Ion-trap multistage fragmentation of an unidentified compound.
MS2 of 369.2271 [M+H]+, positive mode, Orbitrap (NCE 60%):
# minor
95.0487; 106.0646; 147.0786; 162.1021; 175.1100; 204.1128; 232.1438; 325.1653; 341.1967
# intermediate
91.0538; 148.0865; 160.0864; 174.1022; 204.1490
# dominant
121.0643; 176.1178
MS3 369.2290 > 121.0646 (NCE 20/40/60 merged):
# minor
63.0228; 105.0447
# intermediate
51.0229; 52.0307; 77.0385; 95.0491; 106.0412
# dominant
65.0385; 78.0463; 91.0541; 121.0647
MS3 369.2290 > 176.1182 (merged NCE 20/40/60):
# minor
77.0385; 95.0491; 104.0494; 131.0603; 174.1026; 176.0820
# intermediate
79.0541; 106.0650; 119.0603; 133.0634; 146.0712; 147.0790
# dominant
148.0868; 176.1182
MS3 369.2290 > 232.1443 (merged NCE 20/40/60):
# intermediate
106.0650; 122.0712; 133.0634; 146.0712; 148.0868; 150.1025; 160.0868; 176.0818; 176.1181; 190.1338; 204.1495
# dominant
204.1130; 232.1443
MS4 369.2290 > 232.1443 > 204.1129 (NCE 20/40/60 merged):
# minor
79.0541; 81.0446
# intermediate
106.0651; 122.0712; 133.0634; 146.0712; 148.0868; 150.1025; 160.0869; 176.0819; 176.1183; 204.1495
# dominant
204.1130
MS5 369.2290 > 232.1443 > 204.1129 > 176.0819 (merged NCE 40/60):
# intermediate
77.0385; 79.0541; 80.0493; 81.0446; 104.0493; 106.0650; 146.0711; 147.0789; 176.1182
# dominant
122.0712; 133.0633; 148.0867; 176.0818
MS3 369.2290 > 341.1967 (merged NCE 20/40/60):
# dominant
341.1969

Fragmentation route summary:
C21H29N4O2+ -(C13H20N4O)-> C8H9O+
C21H29N4O2+ -(C11H15NO2)-> C10H14N3+
C21H29N4O2+ -(C8H11NO)-> C13H18N3O+ -(C2H4)-> C11H14N3O+ -(C2H4)-> C9H10N3O+
C21H29N4O2+ -(C2H4)-> C19H25N4O2+
formula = C21H28N4O2
smiles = CCN(CC)c1ncc2c(n1)CCC(C(=O)NCc1cccc(OC)c1)C2
name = 2-(DIETHYLAMINO)-N-[(3-METHOXYPHENYL)METHYL]-5,6,7,8-TETRAHYDROQUINAZOLINE-6-CARBOXAMIDE
